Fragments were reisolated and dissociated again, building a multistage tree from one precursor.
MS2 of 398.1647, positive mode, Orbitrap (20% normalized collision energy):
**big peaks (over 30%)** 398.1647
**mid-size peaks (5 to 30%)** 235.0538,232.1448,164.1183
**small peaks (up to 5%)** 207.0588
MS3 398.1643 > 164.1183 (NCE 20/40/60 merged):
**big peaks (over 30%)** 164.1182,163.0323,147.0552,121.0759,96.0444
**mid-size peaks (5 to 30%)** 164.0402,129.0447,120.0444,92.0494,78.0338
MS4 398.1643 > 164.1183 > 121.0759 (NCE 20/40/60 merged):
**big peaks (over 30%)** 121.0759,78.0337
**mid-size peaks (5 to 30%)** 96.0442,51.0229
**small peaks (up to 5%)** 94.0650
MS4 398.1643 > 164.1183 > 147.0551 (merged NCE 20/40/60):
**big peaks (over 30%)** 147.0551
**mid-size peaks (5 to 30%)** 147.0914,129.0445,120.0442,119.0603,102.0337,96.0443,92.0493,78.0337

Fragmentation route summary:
C20H24N5O2S+ -(C11H10N2O2S)-> C9H14N3+ -(C2H5N)-> C7H9N2+
Adduct: [M+H]+
Formula: C20H23N5O2S
Smiles: O=C(CCCN1C(=O)CSc2ncccc21)N1CCN(c2ccccn2)CC1
Name: 1-{4-OXO-4-[4-(PYRIDIN-2-YL)PIPERAZIN-1-YL]BUTYL}-1H,2H,3H-PYRIDO[2,3-B][1,4]THIAZIN-2-ONE
